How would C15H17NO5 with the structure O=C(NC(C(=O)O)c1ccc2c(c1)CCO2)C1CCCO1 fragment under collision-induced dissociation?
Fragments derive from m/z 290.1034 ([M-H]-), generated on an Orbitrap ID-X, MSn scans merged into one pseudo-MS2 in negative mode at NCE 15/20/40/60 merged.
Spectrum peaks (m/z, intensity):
strong (>30%): 246.1135 [C14H16NO3-]
medium (5-30%): 290.1044 [C15H16NO5-] 244.0980 [C14H14NO3-] 218.0821 [C12H12NO3-] 216.1030 [C13H14NO2-] 190.0873 [C11H12NO2-] 146.0611 [C9H8NO-] 144.0455 [C9H6NO-] 119.0503 [C8H7O-] 43.0187 [C2H3O-] 41.9983 [CNO-]
weak (<5%): 204.0666 [C11H10NO3-]
